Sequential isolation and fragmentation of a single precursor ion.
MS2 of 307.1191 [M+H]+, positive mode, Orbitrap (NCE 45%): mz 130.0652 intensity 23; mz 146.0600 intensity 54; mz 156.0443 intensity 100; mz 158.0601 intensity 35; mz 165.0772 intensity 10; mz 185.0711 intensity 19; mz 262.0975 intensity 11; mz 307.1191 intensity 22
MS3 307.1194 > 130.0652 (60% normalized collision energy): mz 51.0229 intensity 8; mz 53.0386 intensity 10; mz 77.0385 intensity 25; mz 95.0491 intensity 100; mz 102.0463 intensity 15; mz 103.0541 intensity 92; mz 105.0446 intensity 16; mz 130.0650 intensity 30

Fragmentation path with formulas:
C17H15N4O2+ -(C8H7N3O2)-> C9H8N+
Q: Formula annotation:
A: C17H14N4O2
Q: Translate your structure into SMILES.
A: C1c2nc[nH]c(=O)c2CCN1C(=O)c1cncc2ccccc12
